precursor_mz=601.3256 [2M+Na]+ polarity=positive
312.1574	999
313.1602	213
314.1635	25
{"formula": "C17H23NO3", "fragments": "312.1574 C17H23NNaO3+", "instrument": "Bruker timsTOF Pro 2", "collision_energy": "20/40/60 eV combined", "ccs": "255.8"}
